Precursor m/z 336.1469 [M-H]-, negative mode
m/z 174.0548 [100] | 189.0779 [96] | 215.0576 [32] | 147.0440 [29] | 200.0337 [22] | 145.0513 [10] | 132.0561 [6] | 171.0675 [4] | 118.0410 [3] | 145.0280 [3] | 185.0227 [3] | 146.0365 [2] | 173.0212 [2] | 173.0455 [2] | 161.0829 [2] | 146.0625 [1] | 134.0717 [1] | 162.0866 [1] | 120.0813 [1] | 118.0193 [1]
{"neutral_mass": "337.1539", "formula": "C18H19N5O2", "precursor_ion": "C18H18N5O2-", "fragments": "215.0576 C10H7N4O2-, 200.0337 C9H4N4O2-, 189.0779 C9H9N4O-, 171.0675 C9H7N4-, 145.0513 C7H5N4-, 118.0410 C6H4N3-", "smiles": "Cc1ccc(C)c(NC(=O)CN(C)C(=O)c2ccc3nncn3c2)c1", "instrument": "Bruker timsTOF Pro 2", "collision_energy": "40 eV", "ccs": "183.5"}
